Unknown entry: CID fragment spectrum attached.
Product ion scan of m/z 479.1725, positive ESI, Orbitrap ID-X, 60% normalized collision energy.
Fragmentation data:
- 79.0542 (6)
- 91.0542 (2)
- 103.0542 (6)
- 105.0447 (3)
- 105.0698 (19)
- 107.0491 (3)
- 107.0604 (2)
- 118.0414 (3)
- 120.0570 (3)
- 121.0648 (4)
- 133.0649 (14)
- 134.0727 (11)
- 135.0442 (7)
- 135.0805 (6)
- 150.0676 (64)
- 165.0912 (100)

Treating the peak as [M+H]+ leaves a neutral of 479.1725 - 1.0073 = 478.1652 Da.
Considering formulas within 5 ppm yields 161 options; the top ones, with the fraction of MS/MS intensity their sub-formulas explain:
C25H23FN4O5 -0.1 ppm, 100%
C17H24F6N4O5 +0.3 ppm, 100%
C22H28Cl2N6O2 +0.3 ppm, 100%
C15H21F3N10O5 +0.8 ppm, 100%
Equally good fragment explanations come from C25H23FN4O5 and C17H24F6N4O5. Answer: C25H23FN4O5, with -0.1 ppm error and RDBE 16.
Assigned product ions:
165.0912 C10H13O2+, loss of C15H11FN4O3
135.0805 C9H11O+, loss of C16H13FN4O4
135.0442 C8H7O2+, loss of C17H17FN4O3
133.0649 C9H9O+, loss of C16H15FN4O4
105.0698 C8H9+, loss of C17H15FN4O5
Fragments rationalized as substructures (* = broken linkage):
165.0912 *CCc1ccc(OC)c(OC)c1
135.0442 *c1ccc(OC)c(OC)c1
Identified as COc1ccc(CCn2c(=O)c3ncccc3n(CC(=O)Nc3ccc(F)cc3)c2=O)cc1OC (molecular formula C25H23FN4O5).
